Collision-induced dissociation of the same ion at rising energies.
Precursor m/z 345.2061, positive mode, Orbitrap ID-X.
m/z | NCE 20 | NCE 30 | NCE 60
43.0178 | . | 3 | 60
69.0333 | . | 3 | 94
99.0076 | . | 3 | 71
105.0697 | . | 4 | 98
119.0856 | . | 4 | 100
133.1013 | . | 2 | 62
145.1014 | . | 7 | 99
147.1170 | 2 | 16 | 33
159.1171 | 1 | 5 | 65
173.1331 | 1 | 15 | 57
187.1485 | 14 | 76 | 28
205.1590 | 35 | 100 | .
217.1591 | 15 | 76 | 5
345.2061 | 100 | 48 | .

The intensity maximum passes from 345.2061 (C21H29O4+) at low energy to 119.0856 (C9H11+) at high energy.
adduct: [M+H]+
formula: C21H28O4
class: Naphthopyrans
smiles: CC1CC(=O)C2=C(O1)OC1(C)CCC3C(C)(C)C=CC(=O)C3(C)C1C2
